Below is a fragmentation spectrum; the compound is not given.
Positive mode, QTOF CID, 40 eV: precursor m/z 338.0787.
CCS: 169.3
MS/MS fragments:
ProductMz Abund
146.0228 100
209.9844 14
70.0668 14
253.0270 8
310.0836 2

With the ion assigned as [M+H]+, the free molecule has mass 338.0787 - 1.0073 = 337.0714.
formula_candidates=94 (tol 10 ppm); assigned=C12H14F3N3O3S; error=+1.9 ppm; rdbe=6
Assigned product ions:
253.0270 C8H8F3N2O2S+, loss of C4H7NO
209.9844 C6H3F3NO2S+, loss of C6H12N2O
70.0668 C4H8N+, loss of C8H7F3N2O3S
Substructures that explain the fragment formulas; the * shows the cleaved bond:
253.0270 *CCN(*)S(=O)(=O)c1ccc(C(F)(F)F)nc1
209.9844 *S(=O)(=O)c1ccc(C(F)(F)F)nc1
This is 3-ethyl-4-{[6-(trifluoromethyl)pyridin-3-yl]sulfonyl}piperazin-2-one (C12H14F3N3O3S): C1(CC)C(=O)NCCN1S(=O)(=O)c1ccc(C(F)(F)F)nc1
